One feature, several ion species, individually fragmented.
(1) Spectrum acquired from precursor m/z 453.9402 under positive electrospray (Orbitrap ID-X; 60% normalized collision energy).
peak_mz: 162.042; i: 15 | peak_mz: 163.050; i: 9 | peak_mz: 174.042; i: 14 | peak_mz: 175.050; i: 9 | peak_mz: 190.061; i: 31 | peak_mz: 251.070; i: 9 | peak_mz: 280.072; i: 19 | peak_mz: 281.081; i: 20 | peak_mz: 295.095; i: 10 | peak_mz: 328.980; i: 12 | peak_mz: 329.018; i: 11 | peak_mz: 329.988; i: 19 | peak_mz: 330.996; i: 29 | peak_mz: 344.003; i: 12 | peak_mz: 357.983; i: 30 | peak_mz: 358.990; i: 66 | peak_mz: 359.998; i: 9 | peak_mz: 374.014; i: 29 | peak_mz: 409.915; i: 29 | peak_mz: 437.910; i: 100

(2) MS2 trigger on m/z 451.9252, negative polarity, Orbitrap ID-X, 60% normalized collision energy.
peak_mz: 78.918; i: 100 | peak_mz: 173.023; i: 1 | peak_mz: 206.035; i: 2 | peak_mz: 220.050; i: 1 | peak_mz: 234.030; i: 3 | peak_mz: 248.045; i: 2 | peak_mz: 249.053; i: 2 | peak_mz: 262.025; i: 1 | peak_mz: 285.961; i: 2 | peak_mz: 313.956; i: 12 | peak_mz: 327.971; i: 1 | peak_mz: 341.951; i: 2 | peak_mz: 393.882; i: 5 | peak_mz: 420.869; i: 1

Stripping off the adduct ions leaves 452.9329 from 453.9402 as [M+H]+, 452.9325 from 451.9252 as [M-H]-.
formula: C16H13Br2N3O3
fragments: from the [M-H]- precursor, 393.882 C13H6Br2N3O2-; 78.918 Br-
class: Diazanaphthalenes / Benzodiazines
smiles: COc1cc2ncnc(Nc3cc(Br)c(O)c(Br)c3)c2cc1OC
name: WHI-P97
